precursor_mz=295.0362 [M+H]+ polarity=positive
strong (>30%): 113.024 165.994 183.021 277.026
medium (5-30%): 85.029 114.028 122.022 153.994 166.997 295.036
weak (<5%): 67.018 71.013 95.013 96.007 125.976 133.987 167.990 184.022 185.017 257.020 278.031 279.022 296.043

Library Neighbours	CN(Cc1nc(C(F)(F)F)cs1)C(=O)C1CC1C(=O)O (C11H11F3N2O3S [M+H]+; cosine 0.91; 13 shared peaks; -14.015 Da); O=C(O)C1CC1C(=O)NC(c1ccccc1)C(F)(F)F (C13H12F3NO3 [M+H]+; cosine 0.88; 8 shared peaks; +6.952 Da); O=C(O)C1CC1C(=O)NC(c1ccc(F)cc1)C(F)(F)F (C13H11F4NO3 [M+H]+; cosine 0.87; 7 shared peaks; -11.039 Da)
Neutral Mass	294.0286
Candidate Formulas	C10H9F3N2O3S (+1.1 ppm), C7H14Cl2F2N4S (+1.7 ppm), C6H13Cl2FN4O4 (-2.9 ppm), C12H7F5O3 (-8.9 ppm), C8H13ClF2O7 (-9.7 ppm); 72 CHNOPSFCl formulas within 10 ppm
Formula	C10H9F3N2O3S
Rdbe	6
Groups	carboxylic acid, amide, thiazole, trifluoromethyl
Smiles	O=C(O)C1CC1C(=O)NCc1nc(C(F)(F)F)cs1
Instrument	Bruker timsTOF Pro 2
Collision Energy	20/40/60 eV combined
Ccs	161.1
